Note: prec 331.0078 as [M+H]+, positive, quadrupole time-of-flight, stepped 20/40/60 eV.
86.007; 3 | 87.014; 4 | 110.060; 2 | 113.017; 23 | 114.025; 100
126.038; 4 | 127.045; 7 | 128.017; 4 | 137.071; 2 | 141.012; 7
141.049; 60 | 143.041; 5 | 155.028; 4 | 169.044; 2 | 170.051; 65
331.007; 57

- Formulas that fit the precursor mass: C13H12Cl2N2O2S (+2.6 ppm), C10H9F3O7S (-4.8 ppm), C10H8FN4O4PS (+5.3 ppm), C15H8FN2O2PS (-6.9 ppm), C18H12Cl2S (-9.6 ppm); 114 CHNOPSFCl formulas within 10 ppm
- Formula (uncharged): C13H12Cl2N2O2S
- Which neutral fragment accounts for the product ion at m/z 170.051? C6H3Cl2O
- What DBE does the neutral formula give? 8
- Which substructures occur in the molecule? amide; benzene ring; thiazole; aryl chloride
- SMILES: Cc1ncsc1NC(=O)C(C)Oc1ccc(Cl)cc1Cl
